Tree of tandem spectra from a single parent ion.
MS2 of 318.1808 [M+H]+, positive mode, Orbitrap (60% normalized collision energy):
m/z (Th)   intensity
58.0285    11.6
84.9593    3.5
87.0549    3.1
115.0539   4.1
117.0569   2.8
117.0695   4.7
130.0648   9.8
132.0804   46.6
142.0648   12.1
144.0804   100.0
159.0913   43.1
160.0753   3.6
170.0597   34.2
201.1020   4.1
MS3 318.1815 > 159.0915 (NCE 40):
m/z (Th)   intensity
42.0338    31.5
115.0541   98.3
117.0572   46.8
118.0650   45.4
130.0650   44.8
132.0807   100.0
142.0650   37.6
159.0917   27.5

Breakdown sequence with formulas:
C17H24N3O3+ -(C7H13NO3)-> C10H11N2+
formula	C17H23N3O3
smiles	CNC(=O)C(Cc1c[nH]c2ccccc12)NC(=O)OC(C)(C)C
